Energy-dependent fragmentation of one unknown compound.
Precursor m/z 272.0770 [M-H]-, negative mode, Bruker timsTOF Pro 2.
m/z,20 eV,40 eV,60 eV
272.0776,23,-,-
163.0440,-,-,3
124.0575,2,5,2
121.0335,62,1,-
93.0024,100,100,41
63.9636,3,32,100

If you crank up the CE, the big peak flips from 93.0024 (C2H5O2S-) to 63.9636 (O2S-).
{"fragments": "121.0335 C4H9O2S-, 93.0024 C2H5O2S-, 63.9636 O2S-", "formula": "C12H16FNO3S", "smiles": "CCS(=O)(=O)C(C)C(=O)Nc1cc(F)ccc1C", "name": "2-(ethanesulfonyl)-N-(5-fluoro-2-methylphenyl)propanamide"}
